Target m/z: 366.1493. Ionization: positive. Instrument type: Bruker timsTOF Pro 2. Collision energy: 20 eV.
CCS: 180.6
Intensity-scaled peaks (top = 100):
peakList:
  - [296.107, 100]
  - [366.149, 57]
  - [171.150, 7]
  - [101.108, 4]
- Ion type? [M+H]+
- Formula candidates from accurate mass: C17H20F5NO2 (+1.7 ppm), C17H23N3O4S (+3.0 ppm), C17H23F4NOS (-4.4 ppm), C13H25FN5O2PS (-8.3 ppm); 80 CHNOPSFCl formulas within 10 ppm
- Proposed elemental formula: C17H23N3O4S
- Elucidated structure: CC(C)C(=O)N1CCCN(S(=O)(=O)Cc2noc3ccccc23)CC1
